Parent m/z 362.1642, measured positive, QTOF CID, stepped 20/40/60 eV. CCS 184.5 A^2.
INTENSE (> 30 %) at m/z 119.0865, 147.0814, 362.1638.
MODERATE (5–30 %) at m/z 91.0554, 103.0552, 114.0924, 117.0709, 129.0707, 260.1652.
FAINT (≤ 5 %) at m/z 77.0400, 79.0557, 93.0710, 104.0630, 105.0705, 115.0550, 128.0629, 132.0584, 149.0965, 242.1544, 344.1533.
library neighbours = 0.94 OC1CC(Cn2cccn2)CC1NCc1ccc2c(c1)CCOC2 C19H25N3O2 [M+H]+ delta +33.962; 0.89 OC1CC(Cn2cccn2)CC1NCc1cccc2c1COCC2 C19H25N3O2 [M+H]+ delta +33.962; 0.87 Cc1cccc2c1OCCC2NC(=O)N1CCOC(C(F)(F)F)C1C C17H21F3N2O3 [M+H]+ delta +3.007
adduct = [M+H]+
neutral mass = 361.1557
candidate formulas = C12H26F2N3O5P (-2.5 ppm), C19H24ClN3O2 (+3.4 ppm), C16H25ClF5N (-7.3 ppm); 67 CHNOPSFCl formulas within 10 ppm
formula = C19H24ClN3O2
fragments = 260.1652 C16H22NO2+; 147.0814 C10H11O+; 119.0865 C9H11+; 117.0709 C9H9+; 91.0554 C7H7+
smiles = C1(Cn2cc(Cl)cn2)CC(O)C(NCc2cccc3c2COCC3)C1
